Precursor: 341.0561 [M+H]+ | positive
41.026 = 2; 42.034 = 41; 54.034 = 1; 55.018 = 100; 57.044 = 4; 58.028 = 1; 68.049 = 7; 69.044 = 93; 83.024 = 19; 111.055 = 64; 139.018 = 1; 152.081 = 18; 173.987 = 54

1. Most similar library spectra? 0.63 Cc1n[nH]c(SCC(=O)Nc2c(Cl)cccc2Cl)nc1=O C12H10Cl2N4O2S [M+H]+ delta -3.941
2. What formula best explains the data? C14H14Cl2N4O2
3. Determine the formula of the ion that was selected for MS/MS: C14H15Cl2N4O2+
4. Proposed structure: Cc1noc(C2CN(CC(=O)Nc3ccc(Cl)c(Cl)c3)C2)n1
5. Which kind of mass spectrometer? Orbitrap ID-X
6. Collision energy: NCE 60
